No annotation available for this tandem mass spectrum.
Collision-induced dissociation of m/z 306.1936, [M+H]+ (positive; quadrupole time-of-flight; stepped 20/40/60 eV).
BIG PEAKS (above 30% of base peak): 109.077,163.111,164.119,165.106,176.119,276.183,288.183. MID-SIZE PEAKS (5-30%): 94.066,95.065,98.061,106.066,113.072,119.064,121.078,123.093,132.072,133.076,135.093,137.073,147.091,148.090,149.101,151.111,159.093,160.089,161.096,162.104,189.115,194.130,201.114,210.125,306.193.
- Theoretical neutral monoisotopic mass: 305.1852
- What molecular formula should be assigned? C15H23N5O2
- Count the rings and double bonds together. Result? 7
- Identity: (2R,3S)-2-(1,3-dimethyl-1H-pyrazol-4-yl)-N-{[5-(propan-2-yl)-1,3,4-oxadiazol-2-yl]methyl}oxolan-3-amine
- Write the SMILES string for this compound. Cc1nn(C)cc1C1OCCC1NCc1nnc(C(C)C)o1
